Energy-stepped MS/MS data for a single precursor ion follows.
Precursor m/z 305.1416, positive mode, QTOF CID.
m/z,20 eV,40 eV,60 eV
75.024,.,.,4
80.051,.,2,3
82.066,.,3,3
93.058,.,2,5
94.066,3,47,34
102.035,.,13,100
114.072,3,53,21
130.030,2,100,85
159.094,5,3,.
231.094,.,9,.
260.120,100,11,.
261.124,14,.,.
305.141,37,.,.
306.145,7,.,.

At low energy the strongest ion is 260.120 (C14H15FN3O+), but at high energy 102.035 (C4H5FNO+) outgrows it.
ADDUCT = [M+H]+
FORMULA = C15H17FN4O2
SMILES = N#Cc1ccc(C(=O)NCC2CC(F)CN2CC(N)=O)cc1
